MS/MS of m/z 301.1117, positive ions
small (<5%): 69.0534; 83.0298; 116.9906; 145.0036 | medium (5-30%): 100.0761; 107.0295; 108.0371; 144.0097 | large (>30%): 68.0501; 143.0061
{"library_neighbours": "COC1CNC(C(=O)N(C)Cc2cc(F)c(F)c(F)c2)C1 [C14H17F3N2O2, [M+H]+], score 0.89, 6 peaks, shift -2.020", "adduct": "[M+H]+", "candidate_formulas": "C14H18ClFN2O2 (+1.1 ppm), C13H23Cl2FO2 (-5.0 ppm), C12H14F6N2 (-5.6 ppm), C11H16N4O6 (-8.5 ppm); 40 CHNOPSFCl formulas within 10 ppm", "formula": "C14H18ClFN2O2", "smiles": "C1NC(C(=O)N(C)Cc2ccc(F)cc2Cl)CC1OC", "name": "(2R,4R)-N-[(2-chloro-4-fluorophenyl)methyl]-4-methoxy-N-methylpyrrolidine-2-carboxamide", "instrument": "Bruker timsTOF Pro 2", "collision_energy": "60 eV", "ccs": "166.9"}
